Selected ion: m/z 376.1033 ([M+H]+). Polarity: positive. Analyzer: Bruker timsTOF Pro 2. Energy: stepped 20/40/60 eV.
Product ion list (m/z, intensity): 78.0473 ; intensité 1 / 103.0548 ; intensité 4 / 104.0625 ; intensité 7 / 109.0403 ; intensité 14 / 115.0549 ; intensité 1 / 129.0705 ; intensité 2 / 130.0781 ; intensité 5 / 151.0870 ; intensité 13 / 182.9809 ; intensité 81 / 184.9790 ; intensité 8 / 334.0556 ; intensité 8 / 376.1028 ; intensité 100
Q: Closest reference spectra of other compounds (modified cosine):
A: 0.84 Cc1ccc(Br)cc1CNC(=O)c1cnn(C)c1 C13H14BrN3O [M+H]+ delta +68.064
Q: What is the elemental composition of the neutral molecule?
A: C18H22BrN3O
Q: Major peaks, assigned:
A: 334.0556 C15H17BrN3O+, 182.9809 C8H8Br+, 151.0870 C8H11N2O+, 130.0781 C10H10+, 109.0403 C5H5N2O+, 104.0625 C8H8+, 103.0548 C8H7+
Q: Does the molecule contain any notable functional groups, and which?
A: amide, benzene ring, pyrazole, aryl bromide
Q: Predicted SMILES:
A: CC(C)c1cc(C(=O)N2CCCc3c(Br)cccc3C2)n(C)n1
Q: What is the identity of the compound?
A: 6-bromo-2-[1-methyl-3-(propan-2-yl)-1H-pyrazole-5-carbonyl]-2,3,4,5-tetrahydro-1H-2-benzazepine
